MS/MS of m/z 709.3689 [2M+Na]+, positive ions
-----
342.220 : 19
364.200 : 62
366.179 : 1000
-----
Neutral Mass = 343.1896
Formula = C19H25N3O3
Fragments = 366.179 C19H25N3NaO3+
Instrument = Bruker timsTOF Pro 2
Collision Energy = 20 eV
Ccs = 268.4
